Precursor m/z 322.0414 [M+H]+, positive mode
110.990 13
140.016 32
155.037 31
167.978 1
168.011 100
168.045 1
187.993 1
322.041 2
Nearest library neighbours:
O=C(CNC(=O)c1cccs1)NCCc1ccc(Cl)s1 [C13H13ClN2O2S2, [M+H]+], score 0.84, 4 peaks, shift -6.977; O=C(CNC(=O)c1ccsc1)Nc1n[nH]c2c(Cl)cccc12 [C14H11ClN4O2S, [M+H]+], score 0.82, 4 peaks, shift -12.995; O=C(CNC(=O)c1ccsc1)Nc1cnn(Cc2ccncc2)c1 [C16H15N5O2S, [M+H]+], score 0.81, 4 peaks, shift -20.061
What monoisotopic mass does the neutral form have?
321.0339
Formula:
C14H12ClN3O2S
Annotate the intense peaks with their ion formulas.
168.011 C7H6NO2S+, 155.037 C7H8ClN2+, 140.016 C6H6NOS+, 110.990 C5H3OS+
Translate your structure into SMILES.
N(=Cc1cccc(Cl)c1)NC(=O)CNC(=O)c1cccs1
Instrument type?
Orbitrap ID-X
Which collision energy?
15% (normalized)
